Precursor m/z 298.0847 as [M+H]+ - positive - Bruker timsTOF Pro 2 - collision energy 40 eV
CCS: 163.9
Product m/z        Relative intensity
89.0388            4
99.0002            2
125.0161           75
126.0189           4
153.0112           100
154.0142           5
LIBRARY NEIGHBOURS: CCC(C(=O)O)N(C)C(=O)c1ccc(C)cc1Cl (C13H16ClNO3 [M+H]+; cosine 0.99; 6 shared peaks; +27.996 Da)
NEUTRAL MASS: 297.0768
CANDIDATE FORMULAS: C14H16ClNO4 (+2.1 ppm), C20H11NO2 (-5.2 ppm), C11H20ClNO4S (-9.2 ppm); 46 CHNOPSFCl formulas within 10 ppm
FORMULA: C14H16ClNO4
RDBE: 7
SMILES: Cc1c(Cl)cccc1C(=O)N1CCOC(CC(=O)O)C1
